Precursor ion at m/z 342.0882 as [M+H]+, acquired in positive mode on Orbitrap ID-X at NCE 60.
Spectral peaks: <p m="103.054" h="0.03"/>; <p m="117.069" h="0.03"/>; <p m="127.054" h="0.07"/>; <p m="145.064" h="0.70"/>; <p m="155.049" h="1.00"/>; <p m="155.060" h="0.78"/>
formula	C19H16ClNO3
smiles	COc1cc(OC)c(NC(=O)c2cccc3ccccc23)cc1Cl
name	N-(5-chloro-2,4-dimethoxyphenyl)-1-naphthamide
